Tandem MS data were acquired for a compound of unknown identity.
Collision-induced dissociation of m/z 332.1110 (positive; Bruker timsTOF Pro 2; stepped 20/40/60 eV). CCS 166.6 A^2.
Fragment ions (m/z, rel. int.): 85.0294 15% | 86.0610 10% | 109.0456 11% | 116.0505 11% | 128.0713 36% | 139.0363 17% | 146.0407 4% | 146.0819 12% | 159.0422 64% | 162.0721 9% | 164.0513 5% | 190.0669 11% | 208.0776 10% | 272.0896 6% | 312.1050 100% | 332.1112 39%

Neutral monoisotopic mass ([M+H]+): 332.1110 - 1.0073 = 331.1037 Da
Within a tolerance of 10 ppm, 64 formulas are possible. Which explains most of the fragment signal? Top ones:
C8H16F3N7O2S -0.3 ppm, 91%
C15H16F3NO4 +1.8 ppm, 100%
C9H17F3N5O3P +4.9 ppm, 95%
C8H13F4N7O3 +6.4 ppm, 95%
Chosen: C15H16F3NO4. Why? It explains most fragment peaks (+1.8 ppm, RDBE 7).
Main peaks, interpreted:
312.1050 C15H16F2NO4+, loss of hydrogen fluoride (FH)
159.0422 C8H6F3+, loss of C7H11NO4
146.0819 C6H12NO3+, loss of C9H5F3O
128.0713 C6H10NO2+, loss of C9H7F3O2
85.0294 C4H5O2+, loss of C11H12F3NO2
Bond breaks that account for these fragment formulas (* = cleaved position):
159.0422 *Cc1ccccc1C(F)(F)F
146.0819 *N1CCOC(CC(=O)O)C1
85.0294 *CC(*)CC(=O)O
Pretty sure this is O=C(O)CC1CN(C(=O)Cc2ccccc2C(F)(F)F)CCO1 - formula checks out as C15H16F3NO4.
